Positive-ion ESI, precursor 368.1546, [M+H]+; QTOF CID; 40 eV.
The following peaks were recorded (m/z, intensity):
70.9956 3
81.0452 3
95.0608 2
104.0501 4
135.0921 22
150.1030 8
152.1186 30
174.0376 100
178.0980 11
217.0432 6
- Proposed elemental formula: C19H21N5OS
- Does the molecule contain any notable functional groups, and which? urea; benzene ring; piperidine; pyrazole; thiazole
- Structure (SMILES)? C1CC(c2ccn[nH]2)CCN1C(=O)NCc1csc(-c2ccccc2)n1
- Which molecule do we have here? N-[(2-phenyl-1,3-thiazol-4-yl)methyl]-4-(1H-pyrazol-5-yl)piperidine-1-carboxamide
